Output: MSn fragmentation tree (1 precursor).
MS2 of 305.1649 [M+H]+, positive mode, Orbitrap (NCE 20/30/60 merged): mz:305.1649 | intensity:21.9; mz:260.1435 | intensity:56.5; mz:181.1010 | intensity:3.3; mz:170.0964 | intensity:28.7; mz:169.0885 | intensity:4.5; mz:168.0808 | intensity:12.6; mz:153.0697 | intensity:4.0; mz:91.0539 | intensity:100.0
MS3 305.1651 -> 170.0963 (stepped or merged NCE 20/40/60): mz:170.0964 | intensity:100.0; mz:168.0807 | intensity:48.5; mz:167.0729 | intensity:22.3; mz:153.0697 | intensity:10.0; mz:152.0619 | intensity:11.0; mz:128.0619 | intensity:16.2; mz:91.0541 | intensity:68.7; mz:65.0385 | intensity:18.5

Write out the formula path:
C20H21N2O+ -(C8H9NO)-> C12H12N+
{"formula": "C20H20N2O", "smiles": "O=C(NCc1ccccc1)C(Cc1ccccc1)n1cccc1"}
